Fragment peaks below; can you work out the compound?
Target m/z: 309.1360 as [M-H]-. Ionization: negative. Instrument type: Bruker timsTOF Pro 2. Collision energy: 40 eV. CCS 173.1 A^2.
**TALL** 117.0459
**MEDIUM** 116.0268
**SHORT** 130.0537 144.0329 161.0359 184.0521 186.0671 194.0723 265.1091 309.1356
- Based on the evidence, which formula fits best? C17H18N4O2
- Structure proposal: Cn1cccc1C1COCCN1C(=O)c1n[nH]c2ccccc12
- Any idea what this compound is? 3-[3-(1-methyl-1H-pyrrol-2-yl)morpholine-4-carbonyl]-1H-indazole
